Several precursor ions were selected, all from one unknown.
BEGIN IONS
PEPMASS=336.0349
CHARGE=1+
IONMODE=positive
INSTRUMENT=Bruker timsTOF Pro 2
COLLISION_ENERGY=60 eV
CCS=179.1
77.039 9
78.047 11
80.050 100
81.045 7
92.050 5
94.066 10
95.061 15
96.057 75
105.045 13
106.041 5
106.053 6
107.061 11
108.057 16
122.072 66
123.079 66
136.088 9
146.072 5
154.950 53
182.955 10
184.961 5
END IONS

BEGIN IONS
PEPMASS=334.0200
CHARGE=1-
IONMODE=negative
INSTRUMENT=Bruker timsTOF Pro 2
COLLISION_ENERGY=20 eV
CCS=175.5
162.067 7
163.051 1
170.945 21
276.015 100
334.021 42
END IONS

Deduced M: 335.0276 from 336.0349 as [M+H]+, 335.0273 from 334.0200 as [M-H]-.
Q: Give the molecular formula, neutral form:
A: C14H14BrN3O2
Q: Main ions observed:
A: from the [M+H]+ precursor, 154.950 C6H4Br+; 122.072 C6H8N3+; 108.057 C5H6N3+; 96.057 C4H6N3+; 95.061 C5H7N2+
Q: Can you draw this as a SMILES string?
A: C1CC1c1cc(NC(=O)COc2ccc(Br)cc2)[nH]n1
